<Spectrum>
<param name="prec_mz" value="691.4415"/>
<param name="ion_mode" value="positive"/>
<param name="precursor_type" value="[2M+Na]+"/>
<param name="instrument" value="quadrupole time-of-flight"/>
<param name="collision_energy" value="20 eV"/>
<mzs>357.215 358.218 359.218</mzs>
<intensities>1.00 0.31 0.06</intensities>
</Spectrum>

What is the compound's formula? C19H30N2O3. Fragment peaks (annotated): 357.215 C19H30N2NaO3+.
